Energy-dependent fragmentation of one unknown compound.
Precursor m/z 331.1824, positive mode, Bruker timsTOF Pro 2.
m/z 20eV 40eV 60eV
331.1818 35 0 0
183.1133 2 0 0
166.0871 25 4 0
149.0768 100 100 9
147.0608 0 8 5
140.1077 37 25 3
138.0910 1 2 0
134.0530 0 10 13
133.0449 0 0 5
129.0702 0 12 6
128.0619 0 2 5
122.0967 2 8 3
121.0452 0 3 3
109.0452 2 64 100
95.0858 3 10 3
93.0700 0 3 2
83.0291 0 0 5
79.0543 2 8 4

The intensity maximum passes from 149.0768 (C10H10F+) at low energy to 109.0452 (C7H6F+) at high energy.
1. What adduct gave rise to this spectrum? [M+H]+
2. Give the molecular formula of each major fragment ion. 166.0871 C9H12NO2+, 149.0768 C10H10F+, 140.1077 C8H14NO+, 134.0530 C9H7F+, 129.0702 C10H9+, 109.0452 C7H6F+, 95.0858 C7H11+
3. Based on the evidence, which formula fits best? C19H23FN2O2
4. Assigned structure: O=C(NC(c1ccc(F)cc1)C1CC1)N1CC2C3CCC(O3)C2C1
